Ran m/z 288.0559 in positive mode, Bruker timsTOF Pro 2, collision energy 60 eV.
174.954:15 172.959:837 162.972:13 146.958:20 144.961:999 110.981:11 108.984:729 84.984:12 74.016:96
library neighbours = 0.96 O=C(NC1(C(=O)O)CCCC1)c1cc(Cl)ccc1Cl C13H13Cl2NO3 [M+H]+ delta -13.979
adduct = [M+H]+
formula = C13H15Cl2NO2
fragments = 144.961 C6H3Cl2+; 108.984 C6H2Cl+; 74.016 C6H2+
smiles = CC(NC(=O)c1c(Cl)cccc1Cl)C1CCOC1
